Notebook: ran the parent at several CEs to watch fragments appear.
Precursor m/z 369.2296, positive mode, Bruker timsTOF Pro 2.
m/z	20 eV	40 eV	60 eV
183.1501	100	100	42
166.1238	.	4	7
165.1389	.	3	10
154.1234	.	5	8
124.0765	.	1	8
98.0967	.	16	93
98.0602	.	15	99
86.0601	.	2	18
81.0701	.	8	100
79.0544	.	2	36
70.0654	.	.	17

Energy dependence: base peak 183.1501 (C10H19N2O+) at low CE -> 81.0701 (C6H9+) at high CE.
adduct	[M+H]+
formula	C21H28N4O2
smiles	O=C1CCCN1CC1CCCCN1C(=O)NCCc1ccc2[nH]ccc2c1
